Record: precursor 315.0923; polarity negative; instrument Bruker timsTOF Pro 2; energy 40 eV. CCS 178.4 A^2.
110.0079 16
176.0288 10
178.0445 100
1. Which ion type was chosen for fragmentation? [M-H]-
2. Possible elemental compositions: C15H16N4O2S (+0.6 ppm), C10H19F3N4S2 (-2.4 ppm), C9H22Cl2N6S (-2.5 ppm), C7H21ClN8S2 (-7.4 ppm); 58 CHNOPSFCl formulas within 10 ppm
3. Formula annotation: C15H16N4O2S
4. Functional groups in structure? amide; furan; thiophene; pyrimidine
5. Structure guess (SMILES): Cc1nc(N)c2c(C)c(C(=O)NCCc3ccco3)sc2n1
